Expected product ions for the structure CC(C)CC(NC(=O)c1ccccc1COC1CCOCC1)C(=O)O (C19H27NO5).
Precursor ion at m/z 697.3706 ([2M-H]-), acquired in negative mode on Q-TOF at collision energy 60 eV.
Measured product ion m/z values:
101.0604 36
131.0381 143
132.0454 58
188.1085 21
190.1246 27
202.1241 992
220.1324 22
348.1820 999
CCS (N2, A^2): 263.0
